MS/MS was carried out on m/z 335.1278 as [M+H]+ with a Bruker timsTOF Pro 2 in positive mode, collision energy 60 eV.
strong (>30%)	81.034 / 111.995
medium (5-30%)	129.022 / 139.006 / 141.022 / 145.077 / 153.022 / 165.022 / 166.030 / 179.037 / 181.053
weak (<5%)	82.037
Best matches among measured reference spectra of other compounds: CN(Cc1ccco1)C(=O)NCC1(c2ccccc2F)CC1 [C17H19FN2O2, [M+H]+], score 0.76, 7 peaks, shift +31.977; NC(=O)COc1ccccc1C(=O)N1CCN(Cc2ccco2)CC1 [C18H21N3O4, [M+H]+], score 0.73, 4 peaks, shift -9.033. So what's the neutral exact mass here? 334.1197. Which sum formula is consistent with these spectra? C16H19ClN4O2. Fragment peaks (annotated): 181.053 C9H10ClN2+, 153.022 C7H6ClN2+, 141.022 C6H6ClN2+, 111.995 C5H3ClN+, 81.034 C5H5O+. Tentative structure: CN(Cc1ccco1)C(=O)NC1CCN(c2ncccc2Cl)C1. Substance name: 1-[1-(3-chloropyridin-2-yl)pyrrolidin-3-yl]-3-[(furan-2-yl)methyl]-3-methylurea.
